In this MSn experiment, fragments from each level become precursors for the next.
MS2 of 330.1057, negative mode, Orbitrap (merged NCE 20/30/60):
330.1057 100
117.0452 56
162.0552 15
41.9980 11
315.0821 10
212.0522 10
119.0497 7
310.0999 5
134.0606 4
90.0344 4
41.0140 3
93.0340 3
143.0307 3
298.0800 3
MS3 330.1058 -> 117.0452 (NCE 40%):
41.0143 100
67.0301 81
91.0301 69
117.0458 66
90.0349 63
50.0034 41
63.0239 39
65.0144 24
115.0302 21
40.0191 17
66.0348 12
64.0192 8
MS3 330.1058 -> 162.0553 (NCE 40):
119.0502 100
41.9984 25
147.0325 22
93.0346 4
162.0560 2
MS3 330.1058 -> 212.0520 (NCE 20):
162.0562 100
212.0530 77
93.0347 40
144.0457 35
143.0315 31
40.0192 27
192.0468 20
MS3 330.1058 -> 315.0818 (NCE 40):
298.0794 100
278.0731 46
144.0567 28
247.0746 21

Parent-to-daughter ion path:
C17H14F2N3O2- -(C10H9F2NO2)-> C7H5N2-
C17H14F2N3O2- -(C8H6F2N2)-> C9H8NO2-
C17H14F2N3O2- -(CH3)-> C16H11F2N3O2-
adduct: [M-H]-
formula: C17H15F2N3O2
smiles: CC(NC(=O)c1ccc2cncn2c1)c1cccc(OC(F)F)c1
